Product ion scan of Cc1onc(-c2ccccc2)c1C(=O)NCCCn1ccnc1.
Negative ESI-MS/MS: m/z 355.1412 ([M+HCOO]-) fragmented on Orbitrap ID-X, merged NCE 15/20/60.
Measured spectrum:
#1 [309.1354,100]
#2 [82.0297,52]
#3 [44.9978,16]
#4 [116.0507,15]
#5 [158.0609,8]
#6 [67.0299,3]
#7 [55.0187,3]
#8 [115.0429,3]
